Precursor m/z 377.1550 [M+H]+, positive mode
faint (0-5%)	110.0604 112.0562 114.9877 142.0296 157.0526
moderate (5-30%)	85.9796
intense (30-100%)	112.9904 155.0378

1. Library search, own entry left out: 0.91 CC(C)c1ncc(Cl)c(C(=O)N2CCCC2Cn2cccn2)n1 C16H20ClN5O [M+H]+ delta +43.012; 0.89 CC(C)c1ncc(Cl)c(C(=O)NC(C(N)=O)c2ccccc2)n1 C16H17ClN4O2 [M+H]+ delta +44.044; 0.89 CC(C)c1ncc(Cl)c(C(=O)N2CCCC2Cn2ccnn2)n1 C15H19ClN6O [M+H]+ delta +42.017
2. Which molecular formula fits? C19H22ClFN4O
3. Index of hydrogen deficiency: 10
4. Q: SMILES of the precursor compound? CC(C)c1ncc(Cl)c(C(=O)N2CCC(Nc3ccc(F)cc3)CC2)n1
5. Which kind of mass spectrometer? Bruker timsTOF Pro 2
6. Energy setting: 60 eV
7. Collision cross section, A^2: 182.3
